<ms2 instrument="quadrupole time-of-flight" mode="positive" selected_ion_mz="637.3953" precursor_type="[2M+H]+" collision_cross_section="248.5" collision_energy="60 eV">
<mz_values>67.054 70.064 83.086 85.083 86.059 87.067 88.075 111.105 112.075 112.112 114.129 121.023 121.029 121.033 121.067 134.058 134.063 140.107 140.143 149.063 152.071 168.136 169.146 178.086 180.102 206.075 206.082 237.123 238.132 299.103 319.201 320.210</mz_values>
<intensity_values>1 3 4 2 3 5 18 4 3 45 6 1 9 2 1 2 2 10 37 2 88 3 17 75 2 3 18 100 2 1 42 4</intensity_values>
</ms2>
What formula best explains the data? C18H26N2O3. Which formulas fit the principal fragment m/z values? 237.123 C12H17N2O3+; 178.086 C10H12NO2+; 152.071 C8H10NO2+. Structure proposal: CNC(=O)c1ccc(OC(C)C(=O)N(C)C2CCCCC2)cc1. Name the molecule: 4-{1-[cyclohexyl(methyl)carbamoyl]ethoxy}-N-methylbenzamide.
